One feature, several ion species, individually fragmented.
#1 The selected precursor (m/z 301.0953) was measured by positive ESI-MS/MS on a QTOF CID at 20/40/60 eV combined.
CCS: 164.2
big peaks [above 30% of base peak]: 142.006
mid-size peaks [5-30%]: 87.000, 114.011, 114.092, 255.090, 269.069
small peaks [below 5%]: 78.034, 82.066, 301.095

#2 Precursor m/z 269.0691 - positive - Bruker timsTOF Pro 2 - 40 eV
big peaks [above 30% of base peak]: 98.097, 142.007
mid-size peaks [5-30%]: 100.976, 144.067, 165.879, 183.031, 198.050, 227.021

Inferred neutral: 300.0880 from 301.0953 as [M+H]+, 300.0880 from 269.0691 as [M+H-CH3OH]+
formula	C13H17ClN2O4
fragments	from the [M+H]+ precursor, 269.069 C12H14ClN2O3+, 255.090 C12H16ClN2O2+, 142.006 C6H5ClNO+, 114.092 C6H12NO+, 114.011 C5H5ClN+
smiles	COCC1(C(=O)O)CCCN1C(=O)c1cc(Cl)cn1C
